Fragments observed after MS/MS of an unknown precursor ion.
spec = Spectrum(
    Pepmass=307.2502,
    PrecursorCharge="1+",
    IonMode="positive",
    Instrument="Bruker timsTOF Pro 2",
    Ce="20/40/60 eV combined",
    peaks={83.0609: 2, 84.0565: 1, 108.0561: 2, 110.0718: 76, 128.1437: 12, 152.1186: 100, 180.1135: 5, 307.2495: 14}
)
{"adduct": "[M+H]+", "formula": "C17H30N4O", "smiles": "N(CC)(C(=O)C(C)Nc1ccn(C(C)C)n1)C1CCCCC1"}
